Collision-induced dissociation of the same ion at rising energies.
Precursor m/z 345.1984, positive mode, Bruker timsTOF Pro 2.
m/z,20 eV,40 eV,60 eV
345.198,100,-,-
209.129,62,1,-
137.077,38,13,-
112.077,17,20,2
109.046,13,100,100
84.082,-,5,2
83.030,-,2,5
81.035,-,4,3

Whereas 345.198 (C20H26FN2O2+) is the most intense fragment under gentle conditions, 109.046 (C7H6F+) prevails under harsh ones.
ADDUCT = [M+H]+
FRAGMENTS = 209.129 C11H17N2O2+, 137.077 C9H10F+, 112.077 C6H10NO+, 109.046 C7H6F+
FORMULA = C20H25FN2O2
SMILES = CCC(c1ccc(F)cc1)N1CCC(C(=O)NCc2ccco2)CC1
